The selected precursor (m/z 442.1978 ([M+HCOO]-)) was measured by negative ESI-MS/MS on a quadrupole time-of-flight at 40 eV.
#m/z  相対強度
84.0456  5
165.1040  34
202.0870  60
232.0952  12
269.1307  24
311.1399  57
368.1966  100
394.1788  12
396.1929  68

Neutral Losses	CH2O2 (formic acid from the adduct) to 396.1929
Formula	C22H27N3O4
Smiles	C(=O)(c1ccc2c(c1)C(=O)N(CCCC)C2=O)N1CCC(NC(=O)C2CC2)CC1
